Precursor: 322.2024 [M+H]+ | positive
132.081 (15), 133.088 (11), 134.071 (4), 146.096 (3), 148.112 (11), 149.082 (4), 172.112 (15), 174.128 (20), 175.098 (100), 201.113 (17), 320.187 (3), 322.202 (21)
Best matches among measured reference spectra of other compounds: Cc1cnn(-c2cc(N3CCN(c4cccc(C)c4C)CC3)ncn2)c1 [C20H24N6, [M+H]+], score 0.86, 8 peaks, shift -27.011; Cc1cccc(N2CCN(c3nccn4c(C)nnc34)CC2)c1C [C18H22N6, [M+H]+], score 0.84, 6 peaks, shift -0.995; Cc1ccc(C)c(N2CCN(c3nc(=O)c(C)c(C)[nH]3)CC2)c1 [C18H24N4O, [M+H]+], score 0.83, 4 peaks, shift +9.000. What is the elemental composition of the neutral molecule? C19H23N5. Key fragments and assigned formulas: 201.113 C11H13N4+, 175.098 C9H11N4+, 174.128 C12H16N+, 172.112 C12H14N+, 148.112 C10H14N+, 134.071 C7H8N3+, 133.088 C9H11N+, 132.081 C9H10N+. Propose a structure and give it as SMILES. C1CN(c2cccc(C)c2C)CCN1c1nc2cccnc2n1C. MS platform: Orbitrap ID-X. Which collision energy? 45% (normalized).
